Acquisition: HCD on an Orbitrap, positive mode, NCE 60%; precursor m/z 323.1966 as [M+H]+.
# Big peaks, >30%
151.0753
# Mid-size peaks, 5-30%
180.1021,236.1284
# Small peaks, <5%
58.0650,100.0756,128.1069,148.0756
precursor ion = C17H27N2O4+
fragments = 236.1284 C13H18NO3+, 180.1021 C10H14NO2+, 151.0753 C9H11O2+
formula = C17H26N2O4
name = 2-(3,4-dimethoxyphenyl)-N-[3-(4-morpholinyl)propyl]acetamide
smiles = COc1ccc(CC(=O)NCCCN2CCOCC2)cc1OC
